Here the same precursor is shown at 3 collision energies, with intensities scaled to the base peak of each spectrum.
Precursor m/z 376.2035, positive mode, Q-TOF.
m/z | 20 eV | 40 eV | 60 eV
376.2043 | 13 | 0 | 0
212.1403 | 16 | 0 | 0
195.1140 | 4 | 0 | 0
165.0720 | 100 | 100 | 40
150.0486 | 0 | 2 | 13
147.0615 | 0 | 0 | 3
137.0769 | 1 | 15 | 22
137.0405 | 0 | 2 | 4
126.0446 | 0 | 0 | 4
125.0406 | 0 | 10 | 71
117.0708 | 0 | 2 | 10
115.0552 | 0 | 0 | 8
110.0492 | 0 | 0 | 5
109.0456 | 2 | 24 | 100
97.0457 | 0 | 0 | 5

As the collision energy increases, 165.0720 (C10H10FO+) gives way to 109.0456 (C7H6F+) as the dominant ion.
Adduct	[M+H]+
Fragments	165.0720 C10H10FO+, 137.0769 C9H10F+, 125.0406 C7H6FO+, 109.0456 C7H6F+
Formula	C20H26FN3O3
Smiles	CC(C)(C)c1noc(CCCC(=O)NC2CCCOc3cc(F)ccc32)n1
Name	4-(3-tert-butyl-1,2,4-oxadiazol-5-yl)-N-(8-fluoro-2,3,4,5-tetrahydro-1-benzoxepin-5-yl)butanamide
